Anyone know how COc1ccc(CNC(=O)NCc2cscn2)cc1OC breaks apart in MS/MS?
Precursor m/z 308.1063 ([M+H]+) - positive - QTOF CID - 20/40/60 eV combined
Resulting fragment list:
high, above 30% of base peak | 151.0758 [C9H11O2+] / 98.0060 [C4H4NS+]
mid, 5-30% | 115.0330 [C4H7N2S+] / 108.0571 / 107.0495 [C7H7O+]
low, below 5% | 141.0109 [C5H5N2OS+] / 135.0441 [C8H7O2+] / 106.0408 / 105.0329 [C7H5O+] / 91.0536 [C7H7+] / 79.0536 [C6H7+] / 77.0397 [C6H5+] / 70.9946
CCS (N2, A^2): 243.5
